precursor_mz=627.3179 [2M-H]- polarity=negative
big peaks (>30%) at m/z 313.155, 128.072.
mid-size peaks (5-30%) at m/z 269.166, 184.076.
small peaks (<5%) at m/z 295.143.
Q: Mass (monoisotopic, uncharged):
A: 314.1630
Q: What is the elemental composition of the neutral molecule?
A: C18H22N2O3
Q: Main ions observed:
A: 313.155 C18H21N2O3-, 269.166 C17H21N2O-, 184.076 C12H10NO-, 128.072 C6H10NO2-
Q: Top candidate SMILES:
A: O=C(O)C1CCN(C(=O)CCCc2c[nH]c3ccccc23)CC1
Q: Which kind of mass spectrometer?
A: Bruker timsTOF Pro 2
Q: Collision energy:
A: 60 eV
Q: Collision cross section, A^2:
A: 250.9
